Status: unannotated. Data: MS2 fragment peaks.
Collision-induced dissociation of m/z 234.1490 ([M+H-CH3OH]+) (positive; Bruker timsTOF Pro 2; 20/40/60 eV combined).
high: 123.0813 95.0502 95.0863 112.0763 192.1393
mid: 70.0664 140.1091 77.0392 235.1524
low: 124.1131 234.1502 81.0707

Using [M+H-CH3OH]+, the arithmetic 234.1490 + 31.0189 gives 265.1679 Da for M.
Within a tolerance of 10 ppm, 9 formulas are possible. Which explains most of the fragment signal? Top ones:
C15H23NO3 +0.5 ppm, 95%
C12H24FNO4 -3.8 ppm, 33%
C9H24N5O2P +4.4 ppm, 93%
C8H20FN7O2 +6.4 ppm, 93%
Fragment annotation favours C15H23NO3, with a +0.5 ppm error and RDBE of 5.
Diagnostic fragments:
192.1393 C12H18NO+, loss of C2H2O
140.1091 C8H14NO+, loss of C6H6O
123.0813 C8H11O+, loss of C6H9NO
112.0763 C6H10NO+, loss of C8H10O
95.0863 C7H11+, loss of C7H9NO2
95.0502 C6H7O+, loss of C8H13NO
77.0392 C6H5+, loss of C8H15NO2
70.0664 C4H8N+, loss of C10H12O2
Portions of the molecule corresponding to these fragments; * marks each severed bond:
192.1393 *C(NC(=O)CC1=CCCCC1)C1CC1
140.1091 *NC(=O)CC1=CCCCC1
123.0813 *C(=O)CC1=CCCCC1
95.0863 *CC1=CCCCC1
The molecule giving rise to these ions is COC(=O)CC(NC(=O)CC1=CCCCC1)C1CC1 (C15H23NO3).
